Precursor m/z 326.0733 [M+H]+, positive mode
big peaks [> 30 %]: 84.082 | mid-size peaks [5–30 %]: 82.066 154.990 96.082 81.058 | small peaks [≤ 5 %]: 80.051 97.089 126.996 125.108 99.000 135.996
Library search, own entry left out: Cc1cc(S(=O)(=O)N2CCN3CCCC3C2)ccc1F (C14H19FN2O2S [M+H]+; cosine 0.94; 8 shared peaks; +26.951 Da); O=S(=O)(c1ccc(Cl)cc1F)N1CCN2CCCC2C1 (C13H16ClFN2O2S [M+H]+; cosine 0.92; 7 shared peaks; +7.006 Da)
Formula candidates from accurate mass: C14H16ClN3O2S (+2.6 ppm), C10H6F3N9O (+3.9 ppm), C8H16F4N3O2PS (+7.2 ppm); 82 CHNOPSFCl formulas within 10 ppm
Which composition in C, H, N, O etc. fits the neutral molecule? C14H16ClN3O2S
Which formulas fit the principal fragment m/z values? 96.082 C6H10N+; 84.082 C5H10N+; 82.066 C5H8N+; 81.058 C5H7N+; 80.051 C5H6N+
Please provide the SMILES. N#Cc1ccc(S(=O)(=O)N2CCN3CCCC3C2)cc1Cl
Which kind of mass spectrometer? Bruker timsTOF Pro 2
Energy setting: 60 eV
Collision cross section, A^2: 177.2
